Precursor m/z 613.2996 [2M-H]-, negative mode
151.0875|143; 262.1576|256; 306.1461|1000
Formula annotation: C15H21N3O4
Elemental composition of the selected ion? C30H41N6O8-
Main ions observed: 306.1461 C15H20N3O4-, 262.1576 C14H20N3O2-, 151.0875 C8H11N2O-
Enter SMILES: CCCCn1nc(C(=O)N2CCC(C)(C(=O)O)C2)ccc1=O
Instrument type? Bruker timsTOF Pro 2
Which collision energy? 40 eV
CCS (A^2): 240.9
